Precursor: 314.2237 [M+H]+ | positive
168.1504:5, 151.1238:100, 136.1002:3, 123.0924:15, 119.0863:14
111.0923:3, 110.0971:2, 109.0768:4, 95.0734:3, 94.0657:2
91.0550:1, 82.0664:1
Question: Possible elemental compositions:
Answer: C19H27N3O (+3.2 ppm), C14H27F4N3 (+7.4 ppm), C16H31N3OS (-7.5 ppm); 11 CHNOPSFCl formulas within 10 ppm
Question: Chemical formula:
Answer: C19H27N3O
Question: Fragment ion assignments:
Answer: 168.1504 C9H18N3+, 151.1238 C9H15N2+, 123.0924 C7H11N2+, 119.0863 C9H11+, 109.0768 C6H9N2+
Question: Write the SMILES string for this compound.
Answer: Cc1ccc(C)c(CC(=O)NC(C)Cc2c(C)nn(C)c2C)c1
Question: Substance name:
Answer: 2-(2,5-dimethylphenyl)-N-[1-(1,3,5-trimethyl-1H-pyrazol-4-yl)propan-2-yl]acetamide
Question: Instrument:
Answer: Bruker timsTOF Pro 2
Question: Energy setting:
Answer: 40 eV
